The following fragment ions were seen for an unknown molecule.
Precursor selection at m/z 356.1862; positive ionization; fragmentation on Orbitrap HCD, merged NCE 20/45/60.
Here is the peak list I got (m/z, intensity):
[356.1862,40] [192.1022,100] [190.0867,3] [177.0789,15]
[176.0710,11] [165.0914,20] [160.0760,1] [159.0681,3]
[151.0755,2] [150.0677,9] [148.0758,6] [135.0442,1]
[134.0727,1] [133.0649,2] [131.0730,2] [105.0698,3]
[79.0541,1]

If [M+H]+ is correct, the neutral compound is 356.1862 - 1.0073 = 355.1789 Da.
Candidate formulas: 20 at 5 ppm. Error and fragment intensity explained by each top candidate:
C14H25N7O2S -0.3 ppm, 100%
C21H25NO4 +1.6 ppm, 100%
C18H26FNO5 -1.6 ppm, 100%
Candidate C21H25NO4 preferred (+1.6 ppm, RDBE 10); candidates such as C14H25N7O2S achieve the same coverage only with more heteroatom kinds.
Product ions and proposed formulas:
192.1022 C11H14NO2+, loss of C10H12O2
177.0789 C10H11NO2+, loss of C11H15O2
176.0710 C10H10NO2+, loss of C11H16O2
165.0914 C10H13O2+, loss of C11H13NO2
150.0677 C9H10O2+, loss of C12H16NO2
148.0758 C9H10NO+, loss of C12H16O3
Structure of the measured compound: Rotundine, C21H25NO4, COc1cc2c(cc1OC)C1Cc3ccc(OC)c(OC)c3CN1CC2.
